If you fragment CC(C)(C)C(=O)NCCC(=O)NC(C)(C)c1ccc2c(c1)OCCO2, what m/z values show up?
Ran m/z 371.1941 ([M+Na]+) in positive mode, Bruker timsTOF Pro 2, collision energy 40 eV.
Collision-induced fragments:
tall at m/z 177.0913 [C11H13O2+],195.1109 [C8H16N2NaO2+].
medium at m/z 149.0586 [C9H9O2+],371.1948 [C19H28N2NaO4+].
